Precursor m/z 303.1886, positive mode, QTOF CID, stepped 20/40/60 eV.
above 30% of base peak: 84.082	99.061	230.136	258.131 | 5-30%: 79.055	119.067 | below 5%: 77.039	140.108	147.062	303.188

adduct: [M+H]+
formula: C15H24F2N2O2
smiles: CCNC(=O)C1(NC(=O)C2CCC(F)(F)CC2)CCCC1
